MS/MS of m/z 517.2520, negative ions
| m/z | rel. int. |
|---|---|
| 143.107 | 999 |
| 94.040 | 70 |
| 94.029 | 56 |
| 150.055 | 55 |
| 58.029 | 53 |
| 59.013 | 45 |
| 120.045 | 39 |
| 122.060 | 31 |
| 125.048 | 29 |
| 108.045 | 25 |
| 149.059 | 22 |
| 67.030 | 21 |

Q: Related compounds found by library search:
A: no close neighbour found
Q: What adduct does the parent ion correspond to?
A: [M+HCOO]-
Q: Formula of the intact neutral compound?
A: C21H36N4O8
Q: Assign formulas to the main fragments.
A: 94.040 C4H4N3-; 59.013 C2H3O2-; 58.029 C2H4NO-
Q: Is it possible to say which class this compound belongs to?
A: Fatty acid esters
Q: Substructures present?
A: carboxylic acid, ester, amide, alcohol, methoxy, guanidine
Q: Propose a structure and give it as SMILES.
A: CCCCCCCC(=O)OCC(O)C(OC)C1OC(C(=O)O)=CC(N=C(N)N)C1NC(C)=O
Q: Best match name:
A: Laninamivir octanoate
Q: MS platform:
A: Orbitrap ID-X
Q: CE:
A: NCE 60%
